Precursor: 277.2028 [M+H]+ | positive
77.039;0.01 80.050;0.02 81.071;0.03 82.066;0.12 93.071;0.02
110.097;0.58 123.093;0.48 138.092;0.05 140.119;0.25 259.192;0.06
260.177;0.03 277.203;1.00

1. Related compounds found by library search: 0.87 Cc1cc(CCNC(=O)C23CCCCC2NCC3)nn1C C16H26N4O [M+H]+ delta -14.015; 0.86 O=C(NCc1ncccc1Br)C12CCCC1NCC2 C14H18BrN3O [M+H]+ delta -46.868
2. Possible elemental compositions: C15H24N4O (+1.9 ppm), C15H32S2 (+3.6 ppm), C14H29ClN2O (-4.8 ppm); 7 CHNOPSFCl formulas within 10 ppm
3. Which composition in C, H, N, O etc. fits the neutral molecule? C15H24N4O
4. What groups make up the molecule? amide; secondary amine; pyrrolidine; pyrazole
5. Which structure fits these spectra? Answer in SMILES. C12(C(=O)NCCc3cc(C)n(C)n3)CCCC1NCC2
6. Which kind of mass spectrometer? Bruker timsTOF Pro 2
7. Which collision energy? stepped 20/40/60 eV
8. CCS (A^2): 168.8
